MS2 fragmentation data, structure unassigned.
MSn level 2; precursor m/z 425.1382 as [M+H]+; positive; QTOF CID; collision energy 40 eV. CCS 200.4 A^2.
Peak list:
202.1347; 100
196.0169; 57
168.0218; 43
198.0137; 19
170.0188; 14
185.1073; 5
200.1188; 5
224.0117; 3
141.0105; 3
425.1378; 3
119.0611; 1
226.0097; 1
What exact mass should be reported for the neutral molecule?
424.1302
Precursor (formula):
C22H22ClN4O3+
Label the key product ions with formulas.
202.1347 C12H16N3+; 200.1188 C12H14N3+; 196.0169 C9H7ClNO2+; 185.1073 C12H13N2+; 168.0218 C8H7ClNO+
Which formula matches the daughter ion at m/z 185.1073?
C12H13N2+
Loss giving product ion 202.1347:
C10H6ClNO3
What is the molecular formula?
C22H21ClN4O3
Unsaturation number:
14
Which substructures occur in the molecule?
amide, lactam, benzene ring, piperidine, imidazole, aryl chloride
Structure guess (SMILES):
[nH]1c(C2CCN(C(=O)CN3C(=O)COc4ccc(Cl)cc43)CC2)nc2ccccc12
